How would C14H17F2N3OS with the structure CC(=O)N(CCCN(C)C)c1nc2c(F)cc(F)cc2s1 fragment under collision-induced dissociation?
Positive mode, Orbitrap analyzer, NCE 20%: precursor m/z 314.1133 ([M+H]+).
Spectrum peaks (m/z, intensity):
{"peaks": [[199.0146, 0.03, "C8H5F2N2S+"], [227.0452, 0.48, "C10H9F2N2S+"], [269.0558, 1.00, "C12H11F2N2OS+"], [272.1031, 0.35, "C12H16F2N3S+"], [314.1138, 0.93, "C14H18F2N3OS+"]]}
